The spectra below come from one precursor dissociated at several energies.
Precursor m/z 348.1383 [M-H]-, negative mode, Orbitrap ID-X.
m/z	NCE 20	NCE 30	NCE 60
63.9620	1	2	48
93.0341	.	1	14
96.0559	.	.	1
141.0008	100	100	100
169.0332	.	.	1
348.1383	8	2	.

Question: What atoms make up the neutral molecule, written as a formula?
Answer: C17H23N3O3S
Question: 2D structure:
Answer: Cc1cc(NC(=O)CCCS(=O)(=O)c2ccccc2)n(C(C)C)n1
